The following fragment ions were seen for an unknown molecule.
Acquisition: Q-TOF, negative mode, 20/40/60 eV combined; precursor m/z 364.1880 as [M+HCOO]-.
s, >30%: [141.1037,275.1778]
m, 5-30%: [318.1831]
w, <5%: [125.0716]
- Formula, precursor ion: C18H26N3O5-
- For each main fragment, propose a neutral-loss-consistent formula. 318.1831 C17H24N3O3-; 275.1778 C16H23N2O2-; 141.1037 C7H13N2O-
- Write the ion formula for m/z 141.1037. C7H13N2O-
- Anyone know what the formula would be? C17H25N3O3
- What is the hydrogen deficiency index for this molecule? 7
- Groups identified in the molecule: amide, methoxy, urea, benzene ring
- Structure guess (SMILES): CCCC(NC(N)=O)C(=O)NC1CC(c2cccc(OC)c2)C1
